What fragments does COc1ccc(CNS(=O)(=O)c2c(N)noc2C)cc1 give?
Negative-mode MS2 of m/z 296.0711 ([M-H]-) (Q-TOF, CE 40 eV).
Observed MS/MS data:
strong (>30%): 63.962 64.971 97.040 118.030 145.040 167.005
medium (5-30%): 111.020 161.071
Collision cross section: 167.5
